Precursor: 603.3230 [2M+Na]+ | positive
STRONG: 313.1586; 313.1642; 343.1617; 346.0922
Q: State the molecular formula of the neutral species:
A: C13H26N2O3S
Q: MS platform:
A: Bruker timsTOF Pro 2
Q: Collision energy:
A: 20 eV
Q: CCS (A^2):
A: 237.7
